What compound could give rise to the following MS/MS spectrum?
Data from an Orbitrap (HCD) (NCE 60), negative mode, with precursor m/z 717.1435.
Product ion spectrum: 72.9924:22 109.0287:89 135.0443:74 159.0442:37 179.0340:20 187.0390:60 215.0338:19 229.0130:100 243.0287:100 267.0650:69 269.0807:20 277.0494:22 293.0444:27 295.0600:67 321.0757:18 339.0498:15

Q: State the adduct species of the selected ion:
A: [M-H]-
Q: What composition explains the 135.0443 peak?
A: C8H7O2-
Q: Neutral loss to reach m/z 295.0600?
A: C19H18O11
Q: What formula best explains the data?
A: C36H30O16
Q: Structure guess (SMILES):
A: C(=O)(OC(Cc1ccc(O)c(O)c1)C(=O)O)C1C(C(=O)OC(Cc2ccc(O)c(O)c2)C(=O)O)=Cc2cc(O)c(O)cc2C1c1ccc(O)c(O)c1
Q: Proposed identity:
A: Rabdosiin
